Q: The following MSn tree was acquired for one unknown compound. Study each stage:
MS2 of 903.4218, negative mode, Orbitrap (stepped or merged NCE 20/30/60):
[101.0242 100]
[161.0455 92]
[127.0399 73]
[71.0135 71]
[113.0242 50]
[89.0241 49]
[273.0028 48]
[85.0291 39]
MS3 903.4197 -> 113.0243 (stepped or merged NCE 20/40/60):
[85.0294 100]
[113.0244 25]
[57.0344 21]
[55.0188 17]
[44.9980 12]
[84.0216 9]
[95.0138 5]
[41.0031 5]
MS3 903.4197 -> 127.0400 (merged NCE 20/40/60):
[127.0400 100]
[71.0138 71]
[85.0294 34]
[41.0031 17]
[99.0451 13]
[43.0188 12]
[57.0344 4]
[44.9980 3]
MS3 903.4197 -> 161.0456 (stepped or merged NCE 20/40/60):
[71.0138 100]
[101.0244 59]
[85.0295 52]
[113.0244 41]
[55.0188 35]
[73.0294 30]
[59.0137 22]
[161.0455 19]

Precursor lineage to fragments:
C43H67O20- -(C38H62O17)-> C5H5O3-
C43H67O20- -(C37H60O17)-> C6H7O3-
C43H67O20- -(C37H58O15)-> C6H9O5-
Question: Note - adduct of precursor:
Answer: [M+HCOO]-
Question: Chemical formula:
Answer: C42H66O18
Question: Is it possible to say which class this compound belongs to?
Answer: Lipids and lipid-like molecules > Steroids and steroid derivatives > Steroid lactones
Question: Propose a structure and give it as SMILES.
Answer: C1(O)C(OC2C(C)OC(OC3CCC4(C)C(CCC5C4CCC4(C)C(C6=CC(=O)OC6)C(O)CC54O)C3)CC2OC)OC(COC2OC(CO)C(O)C(O)C2O)C(O)C1O
